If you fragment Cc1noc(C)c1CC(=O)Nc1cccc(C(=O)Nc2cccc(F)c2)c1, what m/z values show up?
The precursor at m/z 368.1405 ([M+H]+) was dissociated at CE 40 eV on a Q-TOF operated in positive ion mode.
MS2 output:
92.0496 4 C6H6N+
106.0658 4
110.0606 23 C6H8NO+
118.0657 7
138.0563 3
146.0248 9
146.0616 6
159.0926 12
160.0789 8
170.0613 3
183.0929 3
187.0872 6
188.0716 4
214.0761 3
229.0978 8
257.0930 100 C14H13N2O3+
Ion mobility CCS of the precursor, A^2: 187.0
